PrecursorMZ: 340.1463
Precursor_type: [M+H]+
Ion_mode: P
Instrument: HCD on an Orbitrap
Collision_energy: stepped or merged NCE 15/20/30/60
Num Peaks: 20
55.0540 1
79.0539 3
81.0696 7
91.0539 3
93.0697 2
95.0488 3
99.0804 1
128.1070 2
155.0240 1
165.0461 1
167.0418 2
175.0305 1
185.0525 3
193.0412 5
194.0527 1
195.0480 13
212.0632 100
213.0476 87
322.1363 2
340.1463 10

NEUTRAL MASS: 339.1394
PRECURSOR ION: C16H20F2N3O3+
FRAGMENTS: 212.0632 C9H8F2N3O+; 81.0696 C6H9+
FORMULA: C16H19F2N3O3
RDBE: 8
GROUPS: amide; alcohol; benzene ring; imidazole
SMILES: O=C(NC1(CCO)CCOCC1)c1cccc2[nH]c(C(F)F)nc12
